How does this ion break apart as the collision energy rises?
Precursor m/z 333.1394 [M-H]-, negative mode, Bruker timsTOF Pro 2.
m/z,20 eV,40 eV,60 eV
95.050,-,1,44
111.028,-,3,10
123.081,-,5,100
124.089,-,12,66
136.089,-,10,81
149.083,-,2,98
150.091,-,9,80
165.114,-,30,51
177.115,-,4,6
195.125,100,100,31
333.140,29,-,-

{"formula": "C16H22N4O2S", "smiles": "CCCc1n[nH]c(C2CN(C(=O)CCc3ccsc3)CCO2)n1"}
